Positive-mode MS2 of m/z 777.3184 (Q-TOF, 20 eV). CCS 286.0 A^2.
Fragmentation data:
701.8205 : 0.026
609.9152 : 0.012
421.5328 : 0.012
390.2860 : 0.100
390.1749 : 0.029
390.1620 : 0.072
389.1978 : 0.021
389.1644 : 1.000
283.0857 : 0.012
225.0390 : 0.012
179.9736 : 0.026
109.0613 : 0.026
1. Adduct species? [2M+H]+
2. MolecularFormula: C19H24N4O3S
3. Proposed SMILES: c12cccc(S(N)(=O)=O)c1ccnc2C(=O)N1CCN(C2CCCC2)CC1
4. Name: 1-(4-cyclopentylpiperazine-1-carbonyl)isoquinoline-5-sulfonamide
